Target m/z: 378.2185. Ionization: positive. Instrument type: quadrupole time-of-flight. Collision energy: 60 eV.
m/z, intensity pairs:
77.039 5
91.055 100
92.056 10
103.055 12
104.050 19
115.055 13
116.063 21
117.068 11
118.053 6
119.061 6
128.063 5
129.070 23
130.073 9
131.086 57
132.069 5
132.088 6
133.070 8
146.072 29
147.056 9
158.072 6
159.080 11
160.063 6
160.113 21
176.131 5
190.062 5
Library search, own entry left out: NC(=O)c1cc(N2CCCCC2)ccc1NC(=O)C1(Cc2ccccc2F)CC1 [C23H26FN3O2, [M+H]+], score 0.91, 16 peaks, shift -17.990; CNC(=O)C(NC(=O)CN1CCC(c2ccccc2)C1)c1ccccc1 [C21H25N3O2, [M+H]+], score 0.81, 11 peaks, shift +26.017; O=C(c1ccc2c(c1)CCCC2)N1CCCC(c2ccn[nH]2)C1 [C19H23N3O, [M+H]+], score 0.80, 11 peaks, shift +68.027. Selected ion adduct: [M+H]+. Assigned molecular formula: C23H27N3O2. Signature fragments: 91.055 = benzyl/tropylium. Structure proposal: NC(=O)c1cc(N2CCCCC2)ccc1NC(=O)C1(Cc2ccccc2)CC1.
